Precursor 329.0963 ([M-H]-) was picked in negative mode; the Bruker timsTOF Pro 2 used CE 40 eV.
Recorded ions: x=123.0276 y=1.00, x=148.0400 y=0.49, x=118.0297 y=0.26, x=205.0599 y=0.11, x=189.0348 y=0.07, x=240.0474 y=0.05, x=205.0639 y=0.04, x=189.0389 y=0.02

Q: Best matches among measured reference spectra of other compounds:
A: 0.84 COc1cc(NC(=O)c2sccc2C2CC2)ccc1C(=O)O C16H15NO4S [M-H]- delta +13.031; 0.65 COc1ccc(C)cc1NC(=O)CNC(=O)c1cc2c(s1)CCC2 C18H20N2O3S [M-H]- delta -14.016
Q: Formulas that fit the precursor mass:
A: C17H18N2O3S (-0.7 ppm), C12H25Cl2N2O2P (+1.5 ppm), C15H15FN6S (-8.2 ppm); 75 CHNOPSFCl formulas within 10 ppm
Q: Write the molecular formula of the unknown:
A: C17H18N2O3S
Q: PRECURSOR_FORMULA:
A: C17H17N2O3S-
Q: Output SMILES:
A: CNC(=O)c1ccc(OC)c(NC(=O)c2sccc2C2CC2)c1
